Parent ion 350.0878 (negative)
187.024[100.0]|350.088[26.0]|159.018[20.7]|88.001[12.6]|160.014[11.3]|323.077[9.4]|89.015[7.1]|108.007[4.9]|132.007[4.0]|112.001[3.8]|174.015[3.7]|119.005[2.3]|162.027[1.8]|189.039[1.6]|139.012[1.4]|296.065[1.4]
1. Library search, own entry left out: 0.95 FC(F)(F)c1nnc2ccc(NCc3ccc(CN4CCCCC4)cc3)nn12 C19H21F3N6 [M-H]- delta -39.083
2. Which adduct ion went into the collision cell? [M-H]-
3. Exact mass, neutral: 351.0943
4. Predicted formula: C15H12F3N5O2
5. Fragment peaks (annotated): 187.024 C6H2F3N4-
6. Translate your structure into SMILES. COC(=O)c1ccc(CNc2ccc3nnc(C(F)(F)F)n3n2)cc1
7. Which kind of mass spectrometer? Bruker timsTOF Pro 2
8. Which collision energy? 20/40/60 eV combined
9. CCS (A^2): 179.2
